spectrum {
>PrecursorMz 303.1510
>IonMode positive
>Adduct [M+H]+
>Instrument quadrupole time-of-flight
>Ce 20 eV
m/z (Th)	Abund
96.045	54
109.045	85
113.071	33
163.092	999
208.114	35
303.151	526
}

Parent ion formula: C17H20FN2O2+. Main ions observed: 208.114 C12H15FNO+; 163.092 C11H12F+; 113.071 C5H9N2O+; 109.045 C7H6F+; 96.045 C5H6NO+. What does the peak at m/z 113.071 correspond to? C5H9N2O+. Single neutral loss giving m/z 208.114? C5H5NO. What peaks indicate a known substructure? 109.045 = fluorobenzyl. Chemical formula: C17H19FN2O2. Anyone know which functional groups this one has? amide; benzene ring; aryl fluoride. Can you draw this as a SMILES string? Cc1cc(CNC(=O)C2(c3ccccc3F)CCCC2)on1.
